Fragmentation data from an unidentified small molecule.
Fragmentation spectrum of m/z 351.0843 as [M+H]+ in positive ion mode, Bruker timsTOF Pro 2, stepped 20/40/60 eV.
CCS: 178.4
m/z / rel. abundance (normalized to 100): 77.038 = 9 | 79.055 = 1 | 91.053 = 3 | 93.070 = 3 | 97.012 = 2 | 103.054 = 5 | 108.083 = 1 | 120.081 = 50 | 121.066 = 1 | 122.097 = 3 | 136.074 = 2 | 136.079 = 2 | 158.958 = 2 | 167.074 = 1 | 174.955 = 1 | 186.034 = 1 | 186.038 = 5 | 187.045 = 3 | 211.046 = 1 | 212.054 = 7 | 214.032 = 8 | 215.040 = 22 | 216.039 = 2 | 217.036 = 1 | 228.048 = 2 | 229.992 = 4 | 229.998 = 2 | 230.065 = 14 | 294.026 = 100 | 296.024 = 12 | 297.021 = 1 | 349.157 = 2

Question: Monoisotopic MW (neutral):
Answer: 350.0759
Question: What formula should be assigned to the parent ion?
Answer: C16H19N2O3S2+
Question: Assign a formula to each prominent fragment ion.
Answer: 294.026 C13H12NO3S2+, 230.065 C13H12NOS+, 215.040 C12H9NOS+, 214.032 C12H8NOS+, 212.054 C13H10NS+, 186.038 C11H8NS+, 120.081 C8H10N+, 77.038 C6H5+
Question: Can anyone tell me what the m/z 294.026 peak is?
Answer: C13H12NO3S2+
Question: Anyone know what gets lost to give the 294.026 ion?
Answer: C3H7N
Question: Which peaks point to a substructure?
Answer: 77.038 = phenyl
Question: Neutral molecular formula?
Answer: C16H18N2O3S2
Question: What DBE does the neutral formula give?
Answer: 9
Question: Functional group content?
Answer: amide; sulfonamide; benzene ring; thiophene
Question: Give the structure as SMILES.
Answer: Cc1cccc(NC(=O)c2sccc2S(=O)(=O)NC2CC2)c1C
